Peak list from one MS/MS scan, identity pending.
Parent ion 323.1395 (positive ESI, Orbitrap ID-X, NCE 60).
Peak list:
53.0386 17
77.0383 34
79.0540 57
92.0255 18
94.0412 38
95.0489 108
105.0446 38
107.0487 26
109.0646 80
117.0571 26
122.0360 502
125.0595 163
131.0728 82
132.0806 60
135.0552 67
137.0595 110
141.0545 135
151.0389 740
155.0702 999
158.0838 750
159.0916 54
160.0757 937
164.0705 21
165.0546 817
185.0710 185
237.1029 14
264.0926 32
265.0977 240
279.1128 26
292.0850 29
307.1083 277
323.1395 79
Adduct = [M+H]+
Fragments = 165.0546 C9H9O3+; 158.0838 C10H10N2+; 151.0389 C8H7O3+
Formula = C19H18N2O3
Rdbe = 12
Smiles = COc1cc(OC)cc(C(=O)Nc2cccc3nc(C)ccc23)c1
